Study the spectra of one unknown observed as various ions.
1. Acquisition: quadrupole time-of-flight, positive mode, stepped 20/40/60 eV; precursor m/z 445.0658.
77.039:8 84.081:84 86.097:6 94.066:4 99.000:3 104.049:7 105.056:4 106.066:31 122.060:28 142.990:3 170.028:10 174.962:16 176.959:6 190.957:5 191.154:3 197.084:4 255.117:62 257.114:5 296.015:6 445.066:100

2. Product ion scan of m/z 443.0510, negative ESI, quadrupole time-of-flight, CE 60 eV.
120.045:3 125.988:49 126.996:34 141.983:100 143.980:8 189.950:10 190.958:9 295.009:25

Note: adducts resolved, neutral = 444.0585 from 445.0658 as [M+H]+; 444.0583 from 443.0510 as [M-H]-.
Provide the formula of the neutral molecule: C18H21ClN2O5S2
Which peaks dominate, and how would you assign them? from the [M+H]+ precursor, 255.117 C12H19N2O2S+, 174.962 C6H4ClO2S+, 170.028 C7H8NO2S+, 106.066 C7H8N+, 84.081 C5H10N+
Give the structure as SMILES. Cc1ccc(S(=O)(=O)N2CCCCC2)cc1NS(=O)(=O)c1cccc(Cl)c1O
